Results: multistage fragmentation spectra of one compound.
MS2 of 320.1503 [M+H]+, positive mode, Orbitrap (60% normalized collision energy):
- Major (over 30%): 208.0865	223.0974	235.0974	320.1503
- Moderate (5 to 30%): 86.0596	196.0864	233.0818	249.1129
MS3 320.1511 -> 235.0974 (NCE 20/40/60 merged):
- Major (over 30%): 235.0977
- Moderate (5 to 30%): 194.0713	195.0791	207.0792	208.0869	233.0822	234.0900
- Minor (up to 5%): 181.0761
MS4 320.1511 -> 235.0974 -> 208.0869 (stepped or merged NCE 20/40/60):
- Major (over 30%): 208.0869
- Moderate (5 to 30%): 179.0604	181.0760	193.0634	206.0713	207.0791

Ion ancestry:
C18H18N5O+ -(C4H7NO)-> C14H11N4+ -(CHN)-> C13H10N3+
Formula	C18H17N5O
Smiles	Cc1cc(N=CN2CCOCC2)n2c(nc3ccccc32)c1C#N
